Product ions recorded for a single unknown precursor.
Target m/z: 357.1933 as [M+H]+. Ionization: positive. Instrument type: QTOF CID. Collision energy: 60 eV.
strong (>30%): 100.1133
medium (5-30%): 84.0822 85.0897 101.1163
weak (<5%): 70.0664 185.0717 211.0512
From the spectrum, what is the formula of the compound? C19H24N4O3. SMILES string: CC(C)C(C(=O)Nc1ccc(Oc2cccc(C(N)=O)c2)nc1)N(C)C.
